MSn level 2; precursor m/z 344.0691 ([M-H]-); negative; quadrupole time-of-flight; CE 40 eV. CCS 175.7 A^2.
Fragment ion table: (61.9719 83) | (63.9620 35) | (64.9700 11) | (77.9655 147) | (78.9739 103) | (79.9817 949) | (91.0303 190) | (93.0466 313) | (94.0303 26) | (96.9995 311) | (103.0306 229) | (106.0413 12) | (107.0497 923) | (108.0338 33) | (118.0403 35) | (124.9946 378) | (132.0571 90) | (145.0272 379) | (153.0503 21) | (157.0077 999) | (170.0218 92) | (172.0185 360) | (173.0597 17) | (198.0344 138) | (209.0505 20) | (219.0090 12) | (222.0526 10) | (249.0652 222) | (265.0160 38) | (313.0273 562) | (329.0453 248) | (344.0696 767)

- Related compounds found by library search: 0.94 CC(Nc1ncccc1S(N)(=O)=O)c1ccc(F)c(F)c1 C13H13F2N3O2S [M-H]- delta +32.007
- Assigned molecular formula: C14H14F3N3O2S
- What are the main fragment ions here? 313.0273 C13H8F3N2O2S-, 157.0077 C5H5N2O2S-, 79.9817 H2NO2S-
- Putative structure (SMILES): CC(Nc1ncccc1S(N)(=O)=O)c1ccc(C(F)(F)F)cc1
- Molecule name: 2-({1-[4-(trifluoromethyl)phenyl]ethyl}amino)pyridine-3-sulfonamide
